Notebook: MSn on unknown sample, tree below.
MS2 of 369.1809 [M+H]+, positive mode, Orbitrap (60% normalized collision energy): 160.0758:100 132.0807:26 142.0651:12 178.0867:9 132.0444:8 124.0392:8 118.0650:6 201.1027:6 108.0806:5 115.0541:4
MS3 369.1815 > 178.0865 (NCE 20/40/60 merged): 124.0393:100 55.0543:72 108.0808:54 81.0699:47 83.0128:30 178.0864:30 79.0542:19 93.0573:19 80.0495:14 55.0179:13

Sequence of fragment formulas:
C21H25N2O4+ -(C11H13NO2)-> C10H12NO2+
FORMULA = C21H24N2O4
CLASS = Indolizidines
SMILES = COC(=O)C1=COC(C)C2CN3CCC4(C(=O)Nc5ccccc54)C3CC12
NAME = Mitraphylline
MAIN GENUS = Uncaria
